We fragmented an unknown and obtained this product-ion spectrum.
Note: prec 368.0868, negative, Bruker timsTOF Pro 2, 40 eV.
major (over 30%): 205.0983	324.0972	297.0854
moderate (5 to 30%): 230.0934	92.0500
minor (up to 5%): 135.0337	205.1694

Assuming [M-H]-, subtracting the adduct gives 368.0868 + 1.0073 = 369.0941 Da for the neutral.
Formula: C16H14F3N3O4, +1.2 ppm, RDBE 10 (one of 127 candidates at 10 ppm).
Here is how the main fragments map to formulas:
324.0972 C15H13F3N3O2-, loss of carbon dioxide (CO2)
230.0934 C12H12N3O2-, loss of C4HF3O2
92.0500 C6H6N-, loss of C10H7F3N2O4
Which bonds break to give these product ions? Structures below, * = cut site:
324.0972 *c1cnn(-c2ccc(C(=O)N3CCOCC3)cc2)c1C(F)(F)F
It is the C16H14F3N3O4 compound drawn as O=C(O)c1cnn(-c2ccc(C(=O)N3CCOCC3)cc2)c1C(F)(F)F.
